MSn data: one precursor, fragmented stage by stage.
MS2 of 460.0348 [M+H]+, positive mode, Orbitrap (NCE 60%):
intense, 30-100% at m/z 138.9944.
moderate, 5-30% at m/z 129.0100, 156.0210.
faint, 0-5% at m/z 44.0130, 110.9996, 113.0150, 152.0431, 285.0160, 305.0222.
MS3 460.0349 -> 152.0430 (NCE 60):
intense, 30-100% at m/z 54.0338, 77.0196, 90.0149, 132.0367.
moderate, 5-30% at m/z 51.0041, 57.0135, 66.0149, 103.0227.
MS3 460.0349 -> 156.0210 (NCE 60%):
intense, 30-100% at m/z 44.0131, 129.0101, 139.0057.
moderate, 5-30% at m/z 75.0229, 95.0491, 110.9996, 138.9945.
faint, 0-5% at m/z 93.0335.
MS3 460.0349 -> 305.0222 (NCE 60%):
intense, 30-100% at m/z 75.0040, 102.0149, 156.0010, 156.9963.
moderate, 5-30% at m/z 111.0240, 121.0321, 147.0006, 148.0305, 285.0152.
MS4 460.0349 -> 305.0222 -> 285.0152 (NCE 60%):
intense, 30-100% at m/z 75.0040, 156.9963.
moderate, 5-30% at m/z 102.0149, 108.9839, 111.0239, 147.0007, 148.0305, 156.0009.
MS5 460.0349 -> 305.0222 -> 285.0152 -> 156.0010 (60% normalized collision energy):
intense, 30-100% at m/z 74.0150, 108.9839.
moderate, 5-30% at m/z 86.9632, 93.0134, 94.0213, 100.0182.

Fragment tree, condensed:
C18H12Cl2F4N5O+ -(C11H5ClF4N4)-> C7H7ClNO+
Formula	C18H11Cl2F4N5O
Smiles	O=C(NC(=Nc1cc(C(F)(F)F)[nH]n1)Nc1cc(F)cc(Cl)c1)c1cccc(Cl)c1
Name	Parimifasor
